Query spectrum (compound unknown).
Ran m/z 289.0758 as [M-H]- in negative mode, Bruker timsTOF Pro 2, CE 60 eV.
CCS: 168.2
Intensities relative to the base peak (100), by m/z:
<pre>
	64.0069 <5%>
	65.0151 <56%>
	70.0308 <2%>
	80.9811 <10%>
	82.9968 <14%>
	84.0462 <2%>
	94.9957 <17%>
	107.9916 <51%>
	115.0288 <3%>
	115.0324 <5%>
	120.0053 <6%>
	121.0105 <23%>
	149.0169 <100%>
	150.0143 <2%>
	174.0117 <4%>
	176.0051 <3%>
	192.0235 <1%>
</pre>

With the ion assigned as [M-H]-, the free molecule has mass 289.0758 + 1.0073 = 290.0831.
formula_candidates=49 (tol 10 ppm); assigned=C13H14N4O2S; error=-2.3 ppm; rdbe=9
Going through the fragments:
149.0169 C7H5N2S-, loss of C6H8N2O2
82.9968 C4H3S-, loss of C9H10N4O2
80.9811 C4HS-, loss of C9H12N4O2
65.0151 C3HN2-, loss of C10H12N2O2S
64.0069 C3N2-, loss of C10H13N2O2S
Fragment-to-structure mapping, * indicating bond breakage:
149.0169 *c1cc(-c2cccs2)[nH]n1
82.9968 *c1cccs1
80.9811 *c1cccs1
65.0151 *c1cc(*)[nH]n1
Spectrum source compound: NC(=O)C1CCN(C(=O)c2cc(-c3cccs3)[nH]n2)C1, C13H14N4O2S.
